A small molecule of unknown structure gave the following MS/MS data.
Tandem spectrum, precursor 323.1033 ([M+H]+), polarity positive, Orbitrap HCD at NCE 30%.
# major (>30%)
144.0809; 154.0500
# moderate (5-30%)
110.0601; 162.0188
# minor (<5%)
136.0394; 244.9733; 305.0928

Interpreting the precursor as [M+H]+ gives M = 323.1033 - 1.0073, i.e. 322.0960 Da.
Candidates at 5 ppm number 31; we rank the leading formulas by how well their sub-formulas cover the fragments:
C13H17F3N2O2S -0.8 ppm, 97%
C15H15FN2O5 -1.5 ppm, 97%
C18H14N2O4 +2.1 ppm, 97%
C16H16F2N2OS +2.7 ppm, 95%
C9H16FN6O4P +1.7 ppm, 93%
Tied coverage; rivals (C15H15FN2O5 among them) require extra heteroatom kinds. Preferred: C18H14N2O4, +2.1 ppm, RDBE 13.
Fragment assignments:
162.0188 C8H4NO3+, loss of C10H11NO
154.0500 C7H8NO3+, loss of C11H7NO
144.0809 C10H10N+, loss of C8H5NO4
136.0394 C7H6NO2+, loss of C11H9NO2
110.0601 C6H8NO+, loss of C12H7NO3
Substructure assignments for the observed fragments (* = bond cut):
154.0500 *Nc1cc(O)cc(C(=O)O)c1
144.0809 *Nc1ccc2ccccc2c1
110.0601 *Nc1cc(*)cc(O)c1
Which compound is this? FzM1.8, C18H14N2O4, SMILES c1cc2ccccc2cc1NC(=O)Nc1cc(O)cc(C(=O)O)c1.
